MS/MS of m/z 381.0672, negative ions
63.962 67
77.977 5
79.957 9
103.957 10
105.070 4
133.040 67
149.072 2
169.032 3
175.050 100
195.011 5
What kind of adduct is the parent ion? [M+Cl]-
Best-fit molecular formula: C17H18N2O4S
Assign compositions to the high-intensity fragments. 175.050 C9H7N2O2-, 133.040 C7H5N2O-, 63.962 O2S-
Identify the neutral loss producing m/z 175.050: C8H11ClO2S
SMILES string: CC(=O)Nc1cccc(NC(=O)CS(=O)(=O)Cc2ccccc2)c1
Instrument: Orbitrap ID-X
Which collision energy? NCE 60
